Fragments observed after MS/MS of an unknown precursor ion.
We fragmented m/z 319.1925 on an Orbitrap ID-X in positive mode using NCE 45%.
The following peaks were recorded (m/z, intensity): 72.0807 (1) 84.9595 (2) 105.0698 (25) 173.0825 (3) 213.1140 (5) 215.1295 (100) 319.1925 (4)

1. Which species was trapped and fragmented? [M+H]+
2. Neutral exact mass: 318.1844
3. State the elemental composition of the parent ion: C20H23N4+
4. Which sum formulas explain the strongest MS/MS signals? 215.1295 C12H15N4+; 213.1140 C12H13N4+; 173.0825 C9H9N4+; 105.0698 C8H9+
5. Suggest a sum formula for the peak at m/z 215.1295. C12H15N4+
6. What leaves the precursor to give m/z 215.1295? C8H8
7. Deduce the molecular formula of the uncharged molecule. C20H22N4
8. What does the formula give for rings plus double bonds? 12
9. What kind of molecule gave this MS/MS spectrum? Diazanaphthalenes / Benzodiazines
10. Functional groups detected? aniline nitrogen; benzene ring; pyrrolidine; pyrimidine
11. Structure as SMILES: CC(Nc1nc(N2CCCC2)nc2ccccc12)c1ccccc1
12. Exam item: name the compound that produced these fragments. importazole
